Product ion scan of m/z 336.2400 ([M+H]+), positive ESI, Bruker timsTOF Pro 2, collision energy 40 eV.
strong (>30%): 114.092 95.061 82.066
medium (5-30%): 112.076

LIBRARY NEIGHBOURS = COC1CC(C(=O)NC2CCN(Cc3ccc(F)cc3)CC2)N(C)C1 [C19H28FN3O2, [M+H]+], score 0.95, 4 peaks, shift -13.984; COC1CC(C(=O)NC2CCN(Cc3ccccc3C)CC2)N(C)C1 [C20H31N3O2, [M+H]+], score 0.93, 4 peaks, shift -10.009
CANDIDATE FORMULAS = C14H30FN5O3 (-1.6 ppm), C17H29N5O2 (+1.8 ppm), C16H34ClN3O2 (-3.7 ppm), C12H27F2N9 (-9.0 ppm); 11 CHNOPSFCl formulas within 10 ppm
FORMULA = C17H29N5O2
SMILES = COC1CC(C(=O)N2CCCN(Cc3cnn(C)c3)CC2)N(C)C1
